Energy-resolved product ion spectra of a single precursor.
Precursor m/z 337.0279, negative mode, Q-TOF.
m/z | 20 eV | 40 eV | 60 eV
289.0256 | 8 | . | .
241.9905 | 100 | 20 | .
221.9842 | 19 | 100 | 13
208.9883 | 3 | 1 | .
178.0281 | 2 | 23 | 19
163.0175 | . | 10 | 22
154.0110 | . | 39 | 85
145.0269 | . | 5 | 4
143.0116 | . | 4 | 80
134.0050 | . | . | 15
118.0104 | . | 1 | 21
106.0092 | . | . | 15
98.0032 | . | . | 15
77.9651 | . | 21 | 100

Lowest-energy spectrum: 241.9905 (C7H4F4NO2S-) on top. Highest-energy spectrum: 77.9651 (NO2S-) on top.
ADDUCT: [M-H]-
FRAGMENTS: 241.9905 C7H4F4NO2S-; 221.9842 C7H3F3NO2S-; 163.0175 C7H3F4-; 143.0116 C7H2F3-; 77.9651 NO2S-
FORMULA: C12H10F4N2O3S
SMILES: O=S(=O)(NCCc1cnoc1)c1cc(C(F)(F)F)ccc1F
